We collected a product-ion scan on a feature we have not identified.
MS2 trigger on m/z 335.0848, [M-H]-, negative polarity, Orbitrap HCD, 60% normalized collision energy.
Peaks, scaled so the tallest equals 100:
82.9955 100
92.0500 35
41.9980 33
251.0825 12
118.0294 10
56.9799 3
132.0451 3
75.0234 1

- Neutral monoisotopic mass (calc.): 336.0932
- Which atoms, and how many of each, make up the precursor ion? C19H15N2O2S-
- Key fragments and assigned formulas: 251.0825 C15H11N2O2-; 118.0294 C7H4NO-; 92.0500 C6H6N-; 82.9955 C4H3S-; 41.9980 CNO-
- Deduce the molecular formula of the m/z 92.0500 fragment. C6H6N-
- If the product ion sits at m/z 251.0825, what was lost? C4H4S
- Give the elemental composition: C19H16N2O2S
- Structure, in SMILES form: Cc1cccc(NC(=O)c2cccc(NC(=O)c3cccs3)c2)c1
